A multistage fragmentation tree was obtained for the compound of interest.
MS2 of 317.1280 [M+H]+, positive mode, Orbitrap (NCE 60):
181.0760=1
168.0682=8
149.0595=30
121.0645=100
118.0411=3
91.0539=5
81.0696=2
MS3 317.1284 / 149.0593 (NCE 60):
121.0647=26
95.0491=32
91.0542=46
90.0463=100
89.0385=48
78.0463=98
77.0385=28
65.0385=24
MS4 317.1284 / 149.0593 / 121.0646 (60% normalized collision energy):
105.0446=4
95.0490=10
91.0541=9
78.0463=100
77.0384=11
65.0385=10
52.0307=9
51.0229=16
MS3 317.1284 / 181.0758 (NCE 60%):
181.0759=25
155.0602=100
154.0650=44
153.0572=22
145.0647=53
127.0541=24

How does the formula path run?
C20H17N2O2+, minus C11H8N2 gives C9H9O2+, minus CO gives C8H9O+
C20H17N2O2+, minus C8H8O2 gives C12H9N2+
formula	C20H16N2O2
smiles	c1cccc2cc3c(cc12)ncn3Cc1ccc(OC(C)=O)cc1
